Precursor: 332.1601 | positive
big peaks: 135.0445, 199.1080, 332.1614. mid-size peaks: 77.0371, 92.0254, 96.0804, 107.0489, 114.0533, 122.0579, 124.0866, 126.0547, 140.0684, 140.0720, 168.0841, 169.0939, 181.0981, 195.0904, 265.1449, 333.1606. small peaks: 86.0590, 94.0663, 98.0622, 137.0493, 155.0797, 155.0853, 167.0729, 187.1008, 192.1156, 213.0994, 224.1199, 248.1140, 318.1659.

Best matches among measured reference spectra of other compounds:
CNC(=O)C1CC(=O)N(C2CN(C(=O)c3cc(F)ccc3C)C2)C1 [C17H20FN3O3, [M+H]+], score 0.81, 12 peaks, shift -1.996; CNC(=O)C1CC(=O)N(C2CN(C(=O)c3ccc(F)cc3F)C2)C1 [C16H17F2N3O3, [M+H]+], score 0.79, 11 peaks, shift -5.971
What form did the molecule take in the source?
[M+H]+
Determine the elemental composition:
C17H21N3O4
Name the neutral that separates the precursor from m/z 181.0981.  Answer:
C8H9NO2
Are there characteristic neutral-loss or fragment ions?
135.0445 = methylenedioxybenzyl or methoxybenzoyl, 77.0371 = phenyl
Output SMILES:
CNC(=O)C1CC(=O)N(C2CN(C(=O)c3ccc(OC)cc3)C2)C1
Identity:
1-[1-(4-methoxybenzoyl)azetidin-3-yl]-N-methyl-5-oxopyrrolidine-3-carboxamide
Instrument:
Bruker timsTOF Pro 2
Energy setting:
20/40/60 eV combined
Collision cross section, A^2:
173.3
